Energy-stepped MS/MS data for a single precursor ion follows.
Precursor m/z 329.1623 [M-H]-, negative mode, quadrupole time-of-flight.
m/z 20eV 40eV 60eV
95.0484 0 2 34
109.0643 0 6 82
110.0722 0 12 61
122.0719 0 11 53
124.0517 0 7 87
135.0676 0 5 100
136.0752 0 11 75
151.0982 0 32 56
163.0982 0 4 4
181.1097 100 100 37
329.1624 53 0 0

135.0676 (C6H7N4-) becomes the base peak at high energy, while 181.1097 (C8H13N4O-) holds that role at low energy.
{"fragments": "181.1097 C8H13N4O-; 151.0982 C7H11N4-; 136.0752 C8H10NO-; 135.0676 C6H7N4-; 124.0517 C5H6N3O-; 122.0719 C6H8N3-; 110.0722 C5H8N3-; 109.0643 C7H9O-", "formula": "C17H22N4O3", "smiles": "CCc1n[nH]c(C2CN(C(=O)C(OC)c3ccccc3)CCO2)n1", "name": "1-[2-(3-ethyl-1H-1,2,4-triazol-5-yl)morpholin-4-yl]-2-methoxy-2-phenylethan-1-one"}
